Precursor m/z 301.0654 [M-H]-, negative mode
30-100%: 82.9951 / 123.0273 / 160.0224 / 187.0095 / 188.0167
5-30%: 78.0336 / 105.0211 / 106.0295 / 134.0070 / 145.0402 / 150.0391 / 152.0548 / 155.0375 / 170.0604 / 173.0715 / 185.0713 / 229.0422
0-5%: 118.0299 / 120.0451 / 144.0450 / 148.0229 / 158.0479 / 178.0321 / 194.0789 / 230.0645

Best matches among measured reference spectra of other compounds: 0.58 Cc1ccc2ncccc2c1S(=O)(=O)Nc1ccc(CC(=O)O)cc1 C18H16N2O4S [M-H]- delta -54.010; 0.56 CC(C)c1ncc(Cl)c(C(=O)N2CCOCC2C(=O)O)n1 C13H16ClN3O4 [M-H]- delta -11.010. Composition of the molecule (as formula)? C15H14N2O3S. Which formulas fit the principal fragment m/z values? 173.0715 C10H9N2O-, 160.0224 C9H6NS-, 145.0402 C8H5N2O-, 134.0070 C7H4NS-, 123.0273 C7H7S-, 105.0211 C6H3NO-, 82.9951 C4H3S-, 78.0336 C5H4N-. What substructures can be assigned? carboxylic acid, amide, pyridine, pyrrolidine, thiophene. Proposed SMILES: O=C(O)c1cccc(C(=O)N2CCCC2c2cccs2)n1. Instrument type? Bruker timsTOF Pro 2. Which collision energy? 40 eV. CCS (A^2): 180.4.
